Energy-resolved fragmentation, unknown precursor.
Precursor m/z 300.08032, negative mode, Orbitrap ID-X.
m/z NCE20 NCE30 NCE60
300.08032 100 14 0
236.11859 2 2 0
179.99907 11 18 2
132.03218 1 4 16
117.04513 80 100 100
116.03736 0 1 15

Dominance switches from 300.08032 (C15H14N3O2S-) to 117.04513 (C7H5N2-) across the collision energy range.
Adduct	[M-H]-
Fragments	179.99907 C7H4N2O2S-, 117.04513 C7H5N2-, 116.03736 C7H4N2-
Formula	C15H15N3O2S
Smiles	c1(NS(=O)(=O)c2c[nH]c3ncccc23)cccc(CC)c1
